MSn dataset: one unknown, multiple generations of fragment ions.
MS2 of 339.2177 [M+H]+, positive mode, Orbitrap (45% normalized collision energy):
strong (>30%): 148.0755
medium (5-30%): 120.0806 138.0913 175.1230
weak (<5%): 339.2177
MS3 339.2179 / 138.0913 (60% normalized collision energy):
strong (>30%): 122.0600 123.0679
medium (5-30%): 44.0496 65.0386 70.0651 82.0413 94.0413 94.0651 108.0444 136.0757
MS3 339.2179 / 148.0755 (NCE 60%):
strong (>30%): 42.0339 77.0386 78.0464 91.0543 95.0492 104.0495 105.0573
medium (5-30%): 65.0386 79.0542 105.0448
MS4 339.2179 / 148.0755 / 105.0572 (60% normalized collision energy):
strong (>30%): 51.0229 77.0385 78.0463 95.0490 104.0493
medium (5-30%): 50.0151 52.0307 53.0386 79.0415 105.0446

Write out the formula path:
C20H27N4O+, minus C11H17N3 gives C9H10NO+, minus C2H3O gives C7H7N+
FORMULA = C20H26N4O
SMILES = c1cccnc1N1CCC(CNC(=O)c2cccc(N(C)C)c2)CC1
